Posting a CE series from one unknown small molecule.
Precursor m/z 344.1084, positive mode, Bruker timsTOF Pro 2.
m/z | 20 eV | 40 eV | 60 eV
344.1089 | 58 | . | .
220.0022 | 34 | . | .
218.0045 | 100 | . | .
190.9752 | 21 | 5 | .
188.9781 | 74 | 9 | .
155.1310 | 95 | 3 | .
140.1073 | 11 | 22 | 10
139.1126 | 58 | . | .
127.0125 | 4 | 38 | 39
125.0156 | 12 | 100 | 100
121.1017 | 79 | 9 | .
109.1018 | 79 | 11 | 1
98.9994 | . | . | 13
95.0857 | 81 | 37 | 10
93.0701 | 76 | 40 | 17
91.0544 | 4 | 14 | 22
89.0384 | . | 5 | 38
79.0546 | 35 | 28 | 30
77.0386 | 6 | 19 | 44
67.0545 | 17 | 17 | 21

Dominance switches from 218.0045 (C8H9ClNO2S+) to 125.0156 (C7H6Cl+) across the collision energy range.
Which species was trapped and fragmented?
[M+H]+
Annotate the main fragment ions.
218.0045 C8H9ClNO2S+; 188.9781 C7H6ClO2S+; 155.1310 C9H17NO+; 140.1073 C8H14NO+; 139.1126 C9H15O+; 125.0156 C7H6Cl+; 121.1017 C9H13+; 109.1018 C8H13+
Which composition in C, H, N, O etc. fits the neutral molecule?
C16H22ClNO3S
Give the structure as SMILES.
Cc1ccc(Cl)cc1S(=O)(=O)NCC1CCOC2(CCC2)C1
